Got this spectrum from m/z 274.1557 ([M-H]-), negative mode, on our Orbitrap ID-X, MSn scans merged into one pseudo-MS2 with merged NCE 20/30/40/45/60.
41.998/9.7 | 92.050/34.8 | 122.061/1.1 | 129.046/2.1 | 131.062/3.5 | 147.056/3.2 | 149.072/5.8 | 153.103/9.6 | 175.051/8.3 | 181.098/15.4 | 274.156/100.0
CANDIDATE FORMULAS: C15H21N3O2 (-1.5 ppm), C10H22ClN7 (+1.7 ppm), C10H21F4N3O (+3.3 ppm), C8H21N9S (-3.9 ppm); 5 CHNOPSFCl formulas within 5 ppm
FORMULA: C15H21N3O2
FRAGMENTS: 181.098 C9H13N2O2-; 92.050 C6H6N-; 41.998 CNO-
DIAGNOSTIC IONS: 41.998 = cyanate
SMILES: Cc1ncccc1C(=O)NCC(=O)NC1CCCCC1
